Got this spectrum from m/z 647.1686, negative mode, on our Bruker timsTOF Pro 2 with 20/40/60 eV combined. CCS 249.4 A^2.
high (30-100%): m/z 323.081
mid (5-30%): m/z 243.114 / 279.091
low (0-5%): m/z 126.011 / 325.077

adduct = [2M-H]-
neutral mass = 324.0877
formula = C15H17ClN2O4
fragments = 323.081 C15H16ClN2O4-; 279.091 C14H16ClN2O2-; 243.114 C14H15N2O2-
groups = carboxylic acid; amide; lactam; benzene ring; aryl chloride
smiles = O=C(CN1CCCCCC1=O)Nc1cc(Cl)cc(C(=O)O)c1
